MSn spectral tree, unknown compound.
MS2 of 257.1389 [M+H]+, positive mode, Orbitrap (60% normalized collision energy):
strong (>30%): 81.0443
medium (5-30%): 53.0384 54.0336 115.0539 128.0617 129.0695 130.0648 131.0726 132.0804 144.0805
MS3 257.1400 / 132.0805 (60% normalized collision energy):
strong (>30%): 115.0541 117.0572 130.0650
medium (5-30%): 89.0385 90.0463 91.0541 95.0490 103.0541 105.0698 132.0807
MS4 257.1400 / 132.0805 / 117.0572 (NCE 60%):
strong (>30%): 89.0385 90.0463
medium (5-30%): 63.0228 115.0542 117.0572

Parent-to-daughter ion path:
C14H17N4O+, minus C5H7N3O gives C9H10N+, minus CH3 gives C8H7N+
- Based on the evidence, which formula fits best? C14H16N4O
- Structure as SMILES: c1ccc2c(c1)C(N)C(NC(=O)Cn1cccn1)C2
